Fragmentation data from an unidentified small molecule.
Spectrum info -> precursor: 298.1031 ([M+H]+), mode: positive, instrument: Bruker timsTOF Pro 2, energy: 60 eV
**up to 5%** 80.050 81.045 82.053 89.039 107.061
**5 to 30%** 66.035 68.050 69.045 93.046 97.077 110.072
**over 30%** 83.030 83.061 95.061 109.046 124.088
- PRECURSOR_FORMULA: C13H17FN3O2S+
- Predicted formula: C13H16FN3O2S
- Tentative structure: Cc1ccc(F)c(S(=O)(=O)N(C)Cc2cnn(C)c2)c1
